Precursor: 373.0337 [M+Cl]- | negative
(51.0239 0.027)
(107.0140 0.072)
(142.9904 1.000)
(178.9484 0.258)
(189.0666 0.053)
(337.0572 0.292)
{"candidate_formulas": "C12H14F3N2O4P (-0.1 ppm), C13H14ClF3N2O3 (-0.6 ppm), C8H15Cl2F3N6O (+1.9 ppm), C11H18F4O3S2 (+2.8 ppm); 52 CHNOPSFCl formulas within 5 ppm", "formula": "C13H14ClF3N2O3", "fragments": "337.0572 C13H13ClF3N2O3-, 142.9904 C6H4ClO2-, 107.0140 C6H3O2-", "smiles": "CCC(C)NC(=O)NC1(C(F)(F)F)Oc2ccc(Cl)cc2O1", "instrument": "Orbitrap ID-X, MSn scans merged into one pseudo-MS2", "collision_energy": "NCE 15/20/40/60 merged"}
